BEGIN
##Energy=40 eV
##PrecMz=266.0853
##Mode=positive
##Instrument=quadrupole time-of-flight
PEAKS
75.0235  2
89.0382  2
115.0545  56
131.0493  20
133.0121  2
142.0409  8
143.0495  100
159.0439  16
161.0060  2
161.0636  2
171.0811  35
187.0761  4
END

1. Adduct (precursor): [M+H]+
2. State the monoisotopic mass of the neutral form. 265.0773
3. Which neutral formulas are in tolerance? C11H9F2N5O (+1.9 ppm), C13H15NO3S (+2.9 ppm), C10H13F2NO5 (+7.0 ppm); 21 CHNOPSFCl formulas within 10 ppm
4. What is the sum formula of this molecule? C13H15NO3S
5. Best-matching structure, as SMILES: CCOc1ccc2cc(S(=O)(=O)NC)ccc2c1
